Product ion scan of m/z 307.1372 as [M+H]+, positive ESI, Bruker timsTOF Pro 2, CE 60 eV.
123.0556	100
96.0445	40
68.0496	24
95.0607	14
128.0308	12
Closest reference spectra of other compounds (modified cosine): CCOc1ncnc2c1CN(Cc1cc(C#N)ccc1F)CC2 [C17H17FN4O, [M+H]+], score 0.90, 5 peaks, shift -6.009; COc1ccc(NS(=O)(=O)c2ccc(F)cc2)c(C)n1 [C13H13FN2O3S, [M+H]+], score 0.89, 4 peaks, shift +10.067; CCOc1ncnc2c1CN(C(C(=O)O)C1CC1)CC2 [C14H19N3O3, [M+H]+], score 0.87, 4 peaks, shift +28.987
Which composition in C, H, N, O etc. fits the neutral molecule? C15H16F2N4O
Putative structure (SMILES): C(C)Oc1ncnc2c1CN(Cc1cc(F)ncc1F)CC2
